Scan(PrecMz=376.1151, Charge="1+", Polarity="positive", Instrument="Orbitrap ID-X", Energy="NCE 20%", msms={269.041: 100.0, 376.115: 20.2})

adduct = [M+H]+
neutral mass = 375.1075
candidate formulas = C11H23Cl2N5O5 (+0.5 ppm), C18H21N3O2S2 (+0.8 ppm), C9H18F5N3O7 (+3.6 ppm); 58 CHNOPSFCl formulas within 5 ppm
formula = C18H21N3O2S2
precursor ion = C18H22N3O2S2+
fragments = 269.041 C11H13N2O2S2+
name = 4-(3,4-DIMETHYL-1H-PYRAZOL-5-YL)-2,5-DIMETHYL-N-(3-METHYLPHENYL)THIOPHENE-3-SULFONAMIDE
smiles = Cc1cccc(NS(=O)(=O)c2c(C)sc(C)c2-c2n[nH]c(C)c2C)c1
